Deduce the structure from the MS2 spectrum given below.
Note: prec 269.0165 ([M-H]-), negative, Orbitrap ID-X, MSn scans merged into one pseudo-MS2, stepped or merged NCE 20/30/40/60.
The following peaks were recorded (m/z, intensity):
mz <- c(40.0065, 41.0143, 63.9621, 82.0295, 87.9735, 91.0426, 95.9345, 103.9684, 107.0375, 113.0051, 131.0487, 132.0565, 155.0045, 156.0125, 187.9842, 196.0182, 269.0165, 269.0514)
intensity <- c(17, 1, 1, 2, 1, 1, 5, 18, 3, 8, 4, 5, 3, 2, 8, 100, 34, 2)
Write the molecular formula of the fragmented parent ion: C9H9N4O2S2-. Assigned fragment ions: 155.0045 C6H5NO2S-, 113.0051 C3H3N3S-. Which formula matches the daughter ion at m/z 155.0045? C6H5NO2S-. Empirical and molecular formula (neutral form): C9H10N4O2S2. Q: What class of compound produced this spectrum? Benzenoids > Benzene and substituted derivatives > Benzenesulfonamides. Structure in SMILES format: Cc1nnc(NS(=O)(=O)c2ccc(N)cc2)s1. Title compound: sulfamethizole.
